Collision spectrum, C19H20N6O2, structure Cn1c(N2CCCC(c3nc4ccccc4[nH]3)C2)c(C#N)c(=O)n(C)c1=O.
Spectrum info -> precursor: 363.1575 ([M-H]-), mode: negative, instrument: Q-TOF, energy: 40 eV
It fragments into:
strong (>30%): 177.042 179.057
medium (5-30%): 122.036 130.053 131.061 157.077 164.046 165.042 171.093 192.065 198.104 208.088 222.104 226.099 249.115 363.158
CCS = 185.6
